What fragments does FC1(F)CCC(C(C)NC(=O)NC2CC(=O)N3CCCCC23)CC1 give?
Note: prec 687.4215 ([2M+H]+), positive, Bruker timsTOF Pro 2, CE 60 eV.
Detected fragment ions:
138.0916;100 / 144.1187;4 /
155.1185;59 / 164.1253;3 /
324.2086;9 / 344.2139;13
